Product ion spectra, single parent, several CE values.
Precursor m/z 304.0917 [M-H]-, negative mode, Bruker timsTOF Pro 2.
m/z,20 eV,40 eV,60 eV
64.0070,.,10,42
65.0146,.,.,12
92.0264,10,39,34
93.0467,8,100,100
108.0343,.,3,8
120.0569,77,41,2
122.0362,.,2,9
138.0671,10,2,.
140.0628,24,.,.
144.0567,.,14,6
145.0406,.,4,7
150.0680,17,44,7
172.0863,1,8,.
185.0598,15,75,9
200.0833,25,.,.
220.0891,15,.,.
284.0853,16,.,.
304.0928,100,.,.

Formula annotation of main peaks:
284.0853 C12H12F2N3O3-; 220.0891 C11H11FN3O-; 200.0833 C11H10N3O-; 144.0567 C8H6N3-; 120.0569 C6H6N3-; 65.0146 C3HN2-; 64.0070 C3N2-
What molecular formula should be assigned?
C12H14F3N3O3
SMILES:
CCn1cc(C(=O)N2CC(C(=O)O)C(C(F)(F)F)C2)cn1
